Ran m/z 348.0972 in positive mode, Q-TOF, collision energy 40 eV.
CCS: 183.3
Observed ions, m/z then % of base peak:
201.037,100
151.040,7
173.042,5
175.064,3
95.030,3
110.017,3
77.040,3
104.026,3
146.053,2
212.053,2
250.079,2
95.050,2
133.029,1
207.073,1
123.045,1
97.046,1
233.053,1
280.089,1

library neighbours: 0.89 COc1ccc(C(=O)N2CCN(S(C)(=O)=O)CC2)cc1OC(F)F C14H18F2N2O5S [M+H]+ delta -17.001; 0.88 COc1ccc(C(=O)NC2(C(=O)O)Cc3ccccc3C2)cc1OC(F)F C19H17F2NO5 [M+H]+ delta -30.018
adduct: [M+H]+
candidate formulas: C13H14N7O3P (+1.0 ppm), C14H13F4N3O3 (+1.8 ppm), C13H19FN3O3PS (+8.8 ppm); 90 CHNOPSFCl formulas within 10 ppm
formula: C14H13F4N3O3
smiles: COc1ccc(C(=O)Nc2cnn(CC(F)F)c2)cc1OC(F)F
name: N-[1-(2,2-difluoroethyl)-1H-pyrazol-4-yl]-3-(difluoromethoxy)-4-methoxybenzamide
